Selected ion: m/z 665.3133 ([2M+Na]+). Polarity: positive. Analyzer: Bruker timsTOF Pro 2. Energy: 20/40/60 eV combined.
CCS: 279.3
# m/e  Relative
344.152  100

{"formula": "C15H23N5OS", "fragments": "344.152 C15H23N5NaOS+"}
